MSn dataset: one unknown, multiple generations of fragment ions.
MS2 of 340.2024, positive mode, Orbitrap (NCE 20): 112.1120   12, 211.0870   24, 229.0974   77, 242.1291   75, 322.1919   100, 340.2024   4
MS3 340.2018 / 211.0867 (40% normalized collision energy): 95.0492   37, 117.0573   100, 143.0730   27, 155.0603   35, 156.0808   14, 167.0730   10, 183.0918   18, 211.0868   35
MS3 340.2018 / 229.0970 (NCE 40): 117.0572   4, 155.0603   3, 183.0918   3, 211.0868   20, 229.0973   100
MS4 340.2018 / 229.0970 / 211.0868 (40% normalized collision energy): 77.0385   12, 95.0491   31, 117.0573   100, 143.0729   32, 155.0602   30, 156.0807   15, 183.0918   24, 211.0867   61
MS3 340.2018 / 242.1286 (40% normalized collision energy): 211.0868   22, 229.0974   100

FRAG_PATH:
C20H26N3O2+, minus C7H15NO gives C13H11N2O+
C20H26N3O2+, minus C7H13N gives C13H13N2O2+, minus H2O gives C13H11N2O+
C20H26N3O2+, minus C6H10O gives C14H16N3O+
Which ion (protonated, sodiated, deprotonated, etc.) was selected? [M+H]+
Which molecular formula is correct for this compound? C20H25N3O2
Proposed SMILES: CN(CC1(O)CCCC1)C(=O)c1nn(-c2ccccc2)c2c1CCC2
